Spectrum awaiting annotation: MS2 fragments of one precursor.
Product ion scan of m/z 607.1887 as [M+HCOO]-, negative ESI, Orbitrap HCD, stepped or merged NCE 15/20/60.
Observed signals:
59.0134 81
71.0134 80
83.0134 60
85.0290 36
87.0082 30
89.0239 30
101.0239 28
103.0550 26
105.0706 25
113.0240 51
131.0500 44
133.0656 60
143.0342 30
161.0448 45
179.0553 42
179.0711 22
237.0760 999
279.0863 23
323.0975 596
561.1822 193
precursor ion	C25H35O17-
formula	C24H34O15
rdbe	8
groups	ester; alcohol; methoxy; glycoside; benzene ring
smiles	C(=O)(C=Cc1cc(OC)c(OC)c(OC)c1)OC1C(O)C(CO)OC1(CO)OC1OC(CO)C(O)C(O)C1O
name	Glomeratose A
